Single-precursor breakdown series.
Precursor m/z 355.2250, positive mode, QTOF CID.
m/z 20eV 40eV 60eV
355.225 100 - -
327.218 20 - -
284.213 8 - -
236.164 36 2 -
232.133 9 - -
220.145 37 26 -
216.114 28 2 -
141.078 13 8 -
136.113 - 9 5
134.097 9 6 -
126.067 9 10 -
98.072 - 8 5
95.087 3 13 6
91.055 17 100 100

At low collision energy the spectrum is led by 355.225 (C19H27N6O+); at high energy, 91.055 (C7H7+) takes over.
Adduct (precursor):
[M+H]+
What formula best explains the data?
C19H26N6O
Proposed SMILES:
O=C(Cn1cnnn1)N1CCN(Cc2ccccc2)C2(CCCCC2)C1
